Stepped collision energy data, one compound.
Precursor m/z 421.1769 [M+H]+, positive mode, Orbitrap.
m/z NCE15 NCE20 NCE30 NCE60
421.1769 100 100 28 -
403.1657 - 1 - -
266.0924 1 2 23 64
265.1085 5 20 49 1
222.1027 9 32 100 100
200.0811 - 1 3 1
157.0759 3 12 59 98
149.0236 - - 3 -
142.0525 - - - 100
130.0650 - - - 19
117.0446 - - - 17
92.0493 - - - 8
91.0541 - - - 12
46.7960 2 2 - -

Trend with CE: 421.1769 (C25H21N6O+) dominant early, 222.1027 (C14H12N3+) dominant late.
What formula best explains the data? C25H20N6O
Predicted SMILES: Cn1cc(C=NNC(=O)c2nc(-c3ccccc3)n(-c3ccccc3)n2)c2ccccc21
